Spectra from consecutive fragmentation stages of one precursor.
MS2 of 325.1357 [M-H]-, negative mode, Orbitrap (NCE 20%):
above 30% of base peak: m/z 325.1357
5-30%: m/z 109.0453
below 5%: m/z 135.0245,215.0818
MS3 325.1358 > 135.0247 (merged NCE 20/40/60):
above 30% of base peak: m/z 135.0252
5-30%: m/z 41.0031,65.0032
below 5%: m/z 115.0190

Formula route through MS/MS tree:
C19H18FN2O2- -(C11H14N2O)-> C8H4FO-
FORMULA: C19H19FN2O2
SMILES: O=C(Cc1ccc(F)cc1)Nc1ccc(N2CCCCC2=O)cc1
NAME: 2-(4-fluorophenyl)-N-[4-(2-oxopiperidin-1-yl)phenyl]acetamide
